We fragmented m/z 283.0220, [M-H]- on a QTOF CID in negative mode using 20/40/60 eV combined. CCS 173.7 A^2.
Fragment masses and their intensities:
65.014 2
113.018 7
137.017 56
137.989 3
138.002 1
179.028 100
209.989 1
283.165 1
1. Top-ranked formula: C11H12N2O3S2
2. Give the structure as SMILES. Cc1csc2nc(CSC(C)C(=O)O)cc(=O)n12
